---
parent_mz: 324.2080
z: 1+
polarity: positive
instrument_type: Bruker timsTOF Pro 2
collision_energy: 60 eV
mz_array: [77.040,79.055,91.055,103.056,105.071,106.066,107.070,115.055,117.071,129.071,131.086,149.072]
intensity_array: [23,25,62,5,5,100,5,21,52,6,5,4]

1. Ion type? [M+H]+
2. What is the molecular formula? C20H25N3O
3. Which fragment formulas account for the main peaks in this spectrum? 131.086 C10H11+, 129.071 C10H9+, 117.071 C9H9+, 115.055 C9H7+, 106.066 C7H8N+, 91.055 C7H7+, 79.055 C6H7+, 77.040 C6H5+
4. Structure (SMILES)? Cc1cccc(CNC(=O)N2CC(C)(C)CC2c2ccccc2)n1
